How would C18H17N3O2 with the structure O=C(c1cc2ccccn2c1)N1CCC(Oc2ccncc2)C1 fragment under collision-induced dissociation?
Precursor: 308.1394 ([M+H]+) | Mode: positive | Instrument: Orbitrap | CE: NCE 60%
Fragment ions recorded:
# ProductMz	I(rel) %
68.0491	9
69.0332	3
96.0440	57
110.0597	2
116.0491	39
134.0598	7
144.0441	100
157.0759	2
